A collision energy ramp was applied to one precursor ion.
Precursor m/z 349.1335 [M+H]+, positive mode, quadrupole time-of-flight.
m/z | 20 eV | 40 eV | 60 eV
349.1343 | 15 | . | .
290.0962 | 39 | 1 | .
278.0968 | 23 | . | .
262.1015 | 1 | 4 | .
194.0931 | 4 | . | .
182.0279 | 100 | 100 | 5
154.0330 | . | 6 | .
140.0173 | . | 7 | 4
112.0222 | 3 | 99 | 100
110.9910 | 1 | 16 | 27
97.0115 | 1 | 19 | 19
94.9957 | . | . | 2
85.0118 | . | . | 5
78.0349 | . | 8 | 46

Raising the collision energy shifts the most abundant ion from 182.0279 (C8H8NO2S+) to 112.0222 (C5H6NS+).
- Annotate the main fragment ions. 290.0962 C14H16N3O2S+; 278.0968 C13H16N3O2S+; 182.0279 C8H8NO2S+; 112.0222 C5H6NS+; 110.9910 C5H3OS+; 97.0115 C5H5S+; 78.0349 C5H4N+
- Composition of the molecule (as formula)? C16H20N4O3S
- Output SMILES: CC(=O)NCc1ccc(C(=O)N2CCC(c3nc(C)no3)CC2)s1
